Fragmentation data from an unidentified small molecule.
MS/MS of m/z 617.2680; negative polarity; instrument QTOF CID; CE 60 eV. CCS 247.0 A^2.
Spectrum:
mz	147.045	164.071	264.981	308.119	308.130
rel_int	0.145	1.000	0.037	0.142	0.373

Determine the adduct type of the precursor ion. [2M-H]-. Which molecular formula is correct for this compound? C19H19NO3. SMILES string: O=C(O)CC(NC(=O)C1CCc2ccccc21)c1ccccc1.
